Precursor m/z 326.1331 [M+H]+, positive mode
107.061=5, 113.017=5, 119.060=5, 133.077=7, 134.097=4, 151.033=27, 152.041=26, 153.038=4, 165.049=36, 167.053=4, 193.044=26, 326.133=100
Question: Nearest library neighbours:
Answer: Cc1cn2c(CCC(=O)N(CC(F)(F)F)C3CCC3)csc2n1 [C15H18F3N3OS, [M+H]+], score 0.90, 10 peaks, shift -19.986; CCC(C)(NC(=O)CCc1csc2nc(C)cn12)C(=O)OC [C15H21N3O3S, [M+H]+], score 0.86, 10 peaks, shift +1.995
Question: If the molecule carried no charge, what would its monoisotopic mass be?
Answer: 325.1249
Question: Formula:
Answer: C18H19N3OS
Question: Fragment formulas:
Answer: 193.044 C9H9N2OS+, 165.049 C8H9N2S+, 152.041 C7H8N2S+, 151.033 C7H7N2S+, 134.097 C9H12N+
Question: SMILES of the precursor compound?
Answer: Cc1cn2c(CCC(=O)NCC3Cc4ccccc43)csc2n1
Question: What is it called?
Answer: N-({bicyclo[4.2.0]octa-1,3,5-trien-7-yl}methyl)-3-{6-methylimidazo[2,1-b][1,3]thiazol-3-yl}propanamide
Question: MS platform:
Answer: Bruker timsTOF Pro 2
Question: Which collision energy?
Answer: stepped 20/40/60 eV
Question: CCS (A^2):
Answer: 175.7
